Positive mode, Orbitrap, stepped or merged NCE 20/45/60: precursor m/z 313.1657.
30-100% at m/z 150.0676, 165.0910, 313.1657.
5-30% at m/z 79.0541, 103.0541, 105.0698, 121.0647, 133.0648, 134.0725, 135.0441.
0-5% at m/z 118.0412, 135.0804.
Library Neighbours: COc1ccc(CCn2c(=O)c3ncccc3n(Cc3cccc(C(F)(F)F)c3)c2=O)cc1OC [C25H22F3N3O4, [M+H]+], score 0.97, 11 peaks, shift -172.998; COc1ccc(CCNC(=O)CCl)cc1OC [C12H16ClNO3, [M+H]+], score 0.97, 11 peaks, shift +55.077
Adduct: [M+H]+
Formula: C17H20N4O2
Name: N-[2-(3,4-dimethoxyphenyl)ethyl]-2-methylpyrazolo[1,5-a]pyrazin-4-amine
Smiles: COc1ccc(CCNc2nccn3nc(C)cc23)cc1OC
